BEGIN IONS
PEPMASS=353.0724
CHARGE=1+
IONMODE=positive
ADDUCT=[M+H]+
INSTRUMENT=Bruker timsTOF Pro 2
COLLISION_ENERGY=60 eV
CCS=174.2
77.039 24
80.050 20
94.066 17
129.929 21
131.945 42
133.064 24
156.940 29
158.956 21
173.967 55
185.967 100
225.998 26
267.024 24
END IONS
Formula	C13H17BrN6O
Smiles	COCc1n[nH]c(C2CCCCN2c2ncncc2Br)n1
